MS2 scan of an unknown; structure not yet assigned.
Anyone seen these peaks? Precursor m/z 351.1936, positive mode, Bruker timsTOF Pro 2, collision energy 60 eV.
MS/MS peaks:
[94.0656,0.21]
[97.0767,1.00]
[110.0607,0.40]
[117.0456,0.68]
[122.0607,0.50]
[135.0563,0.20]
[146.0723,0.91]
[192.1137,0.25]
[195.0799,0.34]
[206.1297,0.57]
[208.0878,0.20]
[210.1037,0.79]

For [M+H]+ the neutral molecule weighs 351.1936 - 1.0073 = 350.1863.
Accurate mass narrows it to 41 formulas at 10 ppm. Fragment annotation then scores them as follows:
C16H23FN6O2 -0.9 ppm, 84%
C19H22N6O +2.3 ppm, 100%
C17H27N4O2P -2.4 ppm, 84%
Consensus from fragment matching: C19H22N6O (+2.3 ppm error, RDBE 12).
Proposed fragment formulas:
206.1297 C11H16N3O+, loss of C8H7N3
192.1137 C10H14N3O+, loss of C9H9N3
146.0723 C8H8N3+, loss of C11H15N3O
135.0563 C7H7N2O+, loss of C12H16N4
117.0456 C7H5N2+, loss of C12H18N4O
94.0656 C6H8N+, loss of C13H15N5O
Here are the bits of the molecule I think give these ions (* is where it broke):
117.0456 *c1ccc(C#N)c(C)n1
94.0656 *c1ccc(*)c(C)n1
Everything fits Cc1nc(N2CCC(c3cc(O)nc(N4CCCC4)n3)C2)ccc1C#N, a C19H22N6O molecule.
